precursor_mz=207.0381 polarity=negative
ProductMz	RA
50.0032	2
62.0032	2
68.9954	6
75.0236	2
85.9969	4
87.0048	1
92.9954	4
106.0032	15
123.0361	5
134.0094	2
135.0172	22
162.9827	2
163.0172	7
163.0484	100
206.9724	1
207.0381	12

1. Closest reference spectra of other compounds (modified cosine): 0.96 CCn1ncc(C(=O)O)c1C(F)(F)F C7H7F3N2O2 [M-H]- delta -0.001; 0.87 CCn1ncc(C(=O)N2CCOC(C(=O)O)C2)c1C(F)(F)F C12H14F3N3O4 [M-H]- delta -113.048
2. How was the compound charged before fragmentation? [M-H]-
3. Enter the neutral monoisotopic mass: 208.0460
4. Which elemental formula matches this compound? C7H7F3N2O2
5. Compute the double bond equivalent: 4
6. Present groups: carboxylic acid, pyrazole, trifluoromethyl
7. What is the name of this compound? 1-ethyl-3-(trifluoromethyl)-1h-pyrazole-4-carboxylic acid
8. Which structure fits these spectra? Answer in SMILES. CCn1cc(C(=O)O)c(C(F)(F)F)n1
9. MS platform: Orbitrap ID-X
10. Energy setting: NCE 15/20/60 merged
